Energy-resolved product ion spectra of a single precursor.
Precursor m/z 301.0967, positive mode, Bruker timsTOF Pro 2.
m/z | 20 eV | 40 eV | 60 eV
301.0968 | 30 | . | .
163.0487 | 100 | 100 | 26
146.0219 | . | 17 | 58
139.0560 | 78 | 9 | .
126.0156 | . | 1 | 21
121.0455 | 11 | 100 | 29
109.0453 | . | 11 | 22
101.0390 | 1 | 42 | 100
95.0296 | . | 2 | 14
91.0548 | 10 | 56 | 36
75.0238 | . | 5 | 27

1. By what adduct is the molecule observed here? [M+H]+
2. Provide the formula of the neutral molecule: C14H12F4N2O
3. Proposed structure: OCC(Nc1ccc(C(F)(F)F)cn1)c1cccc(F)c1
